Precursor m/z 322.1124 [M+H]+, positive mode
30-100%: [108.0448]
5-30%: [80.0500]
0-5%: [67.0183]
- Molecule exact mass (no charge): 321.1044
- Neutral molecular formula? C16H17ClFN3O
- Determine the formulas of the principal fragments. 108.0448 C6H6NO+; 80.0500 C5H6N+
- Top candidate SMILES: Cc1[nH]ccc1C(=O)NC1CCN(c2ccc(F)c(Cl)c2)C1
- Which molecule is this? N-[1-(3-chloro-4-fluorophenyl)pyrrolidin-3-yl]-2-methyl-1H-pyrrole-3-carboxamide
- Which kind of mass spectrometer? Bruker timsTOF Pro 2
- CE: 60 eV
- Collision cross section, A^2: 176.0
